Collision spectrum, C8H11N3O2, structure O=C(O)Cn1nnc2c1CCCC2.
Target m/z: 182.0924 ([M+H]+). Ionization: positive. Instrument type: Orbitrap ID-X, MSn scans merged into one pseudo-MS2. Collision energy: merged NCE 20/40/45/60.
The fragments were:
1) 53.038:4 <C4H5+>
2) 55.054:3 <C4H7+>
3) 58.028:3
4) 67.054:10
5) 68.062:2
6) 69.070:2
7) 79.054:12
8) 80.049:3
9) 81.070:9
10) 91.054:2
11) 94.065:2
12) 95.049:4
13) 108.081:3
14) 124.087:18 <C6H10N3+>
15) 182.092:100 <C8H12N3O2+>
